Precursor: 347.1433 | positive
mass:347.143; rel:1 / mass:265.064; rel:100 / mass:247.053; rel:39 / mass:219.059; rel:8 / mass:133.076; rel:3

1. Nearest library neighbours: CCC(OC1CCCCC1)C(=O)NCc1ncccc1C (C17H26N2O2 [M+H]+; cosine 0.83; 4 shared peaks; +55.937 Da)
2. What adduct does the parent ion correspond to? [M+H]+
3. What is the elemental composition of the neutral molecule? C18H22N2O3S
4. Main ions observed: 265.064 C12H13N2O3S+; 247.053 C12H11N2O2S+; 219.059 C11H11N2OS+
5. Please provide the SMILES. Cc1ccc(N=C2SC(CC(=O)O)C(=O)N2C2CCCCC2)cc1
6. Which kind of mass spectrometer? Orbitrap ID-X
7. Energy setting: NCE 30
